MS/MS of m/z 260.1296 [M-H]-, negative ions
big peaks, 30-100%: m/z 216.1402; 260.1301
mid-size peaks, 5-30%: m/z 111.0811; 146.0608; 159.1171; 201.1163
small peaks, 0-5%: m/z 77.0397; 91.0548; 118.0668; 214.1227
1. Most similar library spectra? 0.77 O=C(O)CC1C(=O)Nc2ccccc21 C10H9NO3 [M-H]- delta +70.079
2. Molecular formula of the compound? C15H19NO3
3. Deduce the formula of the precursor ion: C15H18NO3-
4. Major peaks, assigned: 216.1402 C14H18NO-, 201.1163 C13H15NO-, 146.0608 C9H8NO-, 111.0811 C7H11O-
5. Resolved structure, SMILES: C(=O)(N(C)CC(=O)O)C1(c2ccccc2)CCCC1
6. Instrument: Bruker timsTOF Pro 2
7. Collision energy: 20/40/60 eV combined
8. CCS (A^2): 165.5
